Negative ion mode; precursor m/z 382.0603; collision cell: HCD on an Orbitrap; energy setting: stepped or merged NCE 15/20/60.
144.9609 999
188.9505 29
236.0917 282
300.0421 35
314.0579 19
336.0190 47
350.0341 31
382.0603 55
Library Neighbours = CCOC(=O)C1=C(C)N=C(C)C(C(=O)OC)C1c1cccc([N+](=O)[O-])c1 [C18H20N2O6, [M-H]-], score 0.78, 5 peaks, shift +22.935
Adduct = [M-H]-
Neutral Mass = 383.0691
Formula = C18H19Cl2NO4
Fragments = 350.0341 C17H14Cl2NO3-, 336.0190 C16H12Cl2NO3-, 300.0421 C16H11ClNO3-, 236.0917 C12H14NO4-, 144.9609 C6H3Cl2-
Class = Pyridines and derivatives / Hydropyridines
Smiles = CCOC(=O)C1=C(C)NC(C)=C(C(=O)OC)C1c1cccc(Cl)c1Cl
Name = felodipine
